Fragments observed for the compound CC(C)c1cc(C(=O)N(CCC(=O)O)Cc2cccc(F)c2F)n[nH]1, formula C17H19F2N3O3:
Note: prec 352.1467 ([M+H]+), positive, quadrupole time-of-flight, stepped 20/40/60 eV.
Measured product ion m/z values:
94.0535 (3), 101.0205 (2), 122.0482 (7), 127.0362 (46), 137.0718 (100), 155.0822 (5), 156.0630 (6), 166.0983 (6), 208.1085 (7), 216.0839 (6), 237.1202 (3), 262.1155 (3), 263.0994 (4), 280.1269 (3), 292.1268 (14), 334.1371 (12), 352.1477 (31)
